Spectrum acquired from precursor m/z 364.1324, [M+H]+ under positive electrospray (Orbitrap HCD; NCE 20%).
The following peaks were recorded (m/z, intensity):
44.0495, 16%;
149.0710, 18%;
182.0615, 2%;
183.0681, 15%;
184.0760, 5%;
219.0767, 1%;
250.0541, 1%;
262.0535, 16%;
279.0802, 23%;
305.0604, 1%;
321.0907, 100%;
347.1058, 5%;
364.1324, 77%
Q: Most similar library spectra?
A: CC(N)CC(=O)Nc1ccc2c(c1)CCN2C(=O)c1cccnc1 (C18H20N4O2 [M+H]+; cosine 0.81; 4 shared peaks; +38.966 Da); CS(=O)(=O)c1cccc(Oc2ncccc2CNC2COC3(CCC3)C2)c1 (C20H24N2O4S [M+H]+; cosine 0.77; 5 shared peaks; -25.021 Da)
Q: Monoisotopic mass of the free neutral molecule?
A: 363.1253
Q: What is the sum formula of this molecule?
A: C17H21N3O4S
Q: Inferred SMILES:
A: CC(N)CC(=O)NCc1cccnc1Oc1cccc(S(C)(=O)=O)c1
